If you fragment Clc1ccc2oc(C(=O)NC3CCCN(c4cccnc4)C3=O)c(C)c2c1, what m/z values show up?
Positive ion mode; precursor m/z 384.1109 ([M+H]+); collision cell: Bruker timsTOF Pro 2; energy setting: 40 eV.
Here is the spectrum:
- dominant (above 30% of base peak): 147.0925 [C9H11N2+],193.0061 [C10H6ClO2+]
- intermediate (5-30%): 175.0876,191.1061,310.0751 [C17H13ClN3O+],338.0703 [C18H13ClN3O2+],366.1013 [C20H17ClN3O2+],384.1126 [C20H19ClN3O3+]
- minor (below 5%): 94.0538 [C5H6N2+],96.0458 [C5H6NO+],105.0456 [C6H5N2+],107.0614,119.0612 [C7H7N2+],165.1037,190.0985,246.0688 [C14H13ClNO+]
CCS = 199.5
